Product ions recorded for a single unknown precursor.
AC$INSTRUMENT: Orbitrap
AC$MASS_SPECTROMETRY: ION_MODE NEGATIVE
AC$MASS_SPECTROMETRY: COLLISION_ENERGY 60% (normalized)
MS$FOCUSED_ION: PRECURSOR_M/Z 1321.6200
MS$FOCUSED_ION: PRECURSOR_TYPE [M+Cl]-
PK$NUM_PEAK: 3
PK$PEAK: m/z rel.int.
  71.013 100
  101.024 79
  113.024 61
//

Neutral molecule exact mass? 1286.6507
Give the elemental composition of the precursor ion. C60H102ClO29-
Fragment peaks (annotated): 113.024 C5H5O3-, 101.024 C4H5O3-, 71.013 C3H3O2-
Do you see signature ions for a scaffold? 113.024 = hexuronic-acid or hexose ring fragment
Based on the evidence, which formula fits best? C60H102O29
Class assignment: Steroids and steroid derivatives / Steroidal glycosides
Deduced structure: CC(CCC(OC1OC(COC2OC(CO)C(O)C(O)C2O)C(O)C(O)C1OC1OC(CO)C(O)C(O)C1O)C(C)(C)O)C1CCC2(C)C3CC=C4C(CCC(OC5OC(COC6OC(CO)C(O)C(O)C6O)C(O)C(O)C5O)C4(C)C)C3(C)C(O)CC12C
Name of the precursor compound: Mogroside V
